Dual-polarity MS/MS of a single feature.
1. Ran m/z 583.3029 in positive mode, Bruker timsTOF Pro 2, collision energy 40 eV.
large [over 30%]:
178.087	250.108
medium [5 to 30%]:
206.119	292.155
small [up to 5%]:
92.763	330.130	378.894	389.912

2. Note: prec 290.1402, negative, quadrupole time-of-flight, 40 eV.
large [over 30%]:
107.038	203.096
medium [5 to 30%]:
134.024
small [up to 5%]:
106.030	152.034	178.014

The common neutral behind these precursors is 291.1478 from 583.3029 as [2M+H]+; 291.1475 from 290.1402 as [M-H]-.
State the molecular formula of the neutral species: C16H21NO4
Give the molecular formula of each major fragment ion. from the [2M+H]+ precursor, 292.155 C16H22NO4+, 250.108 C13H16NO4+, 206.119 C12H16NO2+, 178.087 C10H12NO2+
Tentative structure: CC(C)Oc1ccc(C(=O)O)cc1NC(=O)C(C)C1CC1
